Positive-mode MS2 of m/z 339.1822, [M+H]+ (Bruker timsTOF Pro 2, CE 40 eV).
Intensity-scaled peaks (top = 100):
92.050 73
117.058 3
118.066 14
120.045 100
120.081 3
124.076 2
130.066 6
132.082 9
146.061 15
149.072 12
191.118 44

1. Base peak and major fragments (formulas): 191.118 C11H15N2O+; 120.045 C7H6NO+; 92.050 C6H6N+
2. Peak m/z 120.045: C7H6NO+
3. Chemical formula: C19H22N4O2
4. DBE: 11
5. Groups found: amide; lactam; pyridine
6. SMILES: CCN1C(=O)CC(CNC(=O)c2cncc(C)c2)C1c1cccnc1
